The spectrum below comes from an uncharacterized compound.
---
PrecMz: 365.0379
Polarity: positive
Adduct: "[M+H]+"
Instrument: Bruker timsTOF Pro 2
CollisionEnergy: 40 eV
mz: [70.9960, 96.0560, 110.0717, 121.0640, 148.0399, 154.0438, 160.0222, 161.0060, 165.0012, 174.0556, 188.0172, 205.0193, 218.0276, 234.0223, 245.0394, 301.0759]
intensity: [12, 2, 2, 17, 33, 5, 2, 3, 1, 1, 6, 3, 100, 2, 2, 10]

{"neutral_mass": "364.0300", "precursor_ion": "C14H13N4O4S2+", "fragments": "218.0276 C11H8NO2S+; 188.0172 C10H6NOS+", "formula": "C14H12N4O4S2", "rdbe": "11", "groups": "benzene ring; thiazole", "smiles": "Cn1ncnc1S(=O)(=O)Cc1csc(-c2ccc3c(c2)OCO3)n1"}
